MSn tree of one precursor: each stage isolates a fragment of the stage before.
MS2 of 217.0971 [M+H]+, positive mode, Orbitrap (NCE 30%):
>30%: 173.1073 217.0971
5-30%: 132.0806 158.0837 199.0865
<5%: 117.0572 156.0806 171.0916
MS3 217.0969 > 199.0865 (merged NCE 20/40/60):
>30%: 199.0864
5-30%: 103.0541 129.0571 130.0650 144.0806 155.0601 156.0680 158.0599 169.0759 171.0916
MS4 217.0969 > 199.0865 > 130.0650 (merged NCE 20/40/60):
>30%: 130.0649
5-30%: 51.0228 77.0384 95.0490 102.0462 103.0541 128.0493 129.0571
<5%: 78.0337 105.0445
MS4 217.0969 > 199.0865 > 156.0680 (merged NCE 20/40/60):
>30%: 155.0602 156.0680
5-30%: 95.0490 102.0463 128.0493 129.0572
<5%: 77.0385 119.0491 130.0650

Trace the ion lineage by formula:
C12H13N2O2+ -(H2O)-> C12H11N2O+ -(C2H3O)-> C10H8N2+
Q: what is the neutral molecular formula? C12H12N2O2
Connectivity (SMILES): Cc1cc(C(=O)O)c(C)n1-c1cccnc1
